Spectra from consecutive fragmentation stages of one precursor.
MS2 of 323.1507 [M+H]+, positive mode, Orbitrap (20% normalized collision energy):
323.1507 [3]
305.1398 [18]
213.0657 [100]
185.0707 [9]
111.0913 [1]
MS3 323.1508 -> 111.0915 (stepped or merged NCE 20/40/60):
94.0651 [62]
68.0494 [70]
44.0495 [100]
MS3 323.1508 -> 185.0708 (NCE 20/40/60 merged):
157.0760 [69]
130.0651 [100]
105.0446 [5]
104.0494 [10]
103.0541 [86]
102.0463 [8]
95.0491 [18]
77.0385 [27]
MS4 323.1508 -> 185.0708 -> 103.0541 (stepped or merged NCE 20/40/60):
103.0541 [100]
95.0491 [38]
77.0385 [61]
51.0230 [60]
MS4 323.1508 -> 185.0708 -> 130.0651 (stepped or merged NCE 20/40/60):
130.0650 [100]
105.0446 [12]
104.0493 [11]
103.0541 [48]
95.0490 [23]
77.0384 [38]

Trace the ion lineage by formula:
C18H19N4O2+ -(C12H8N2O2)-> C6H11N2+
C18H19N4O2+ -(C7H10N2O)-> C11H9N2O+ -(C2HNO)-> C9H8N+
1. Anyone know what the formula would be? C18H18N4O2
2. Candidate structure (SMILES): O=C(Cn1cc(-c2ccccc2)ncc1=O)NCCn1cccc1
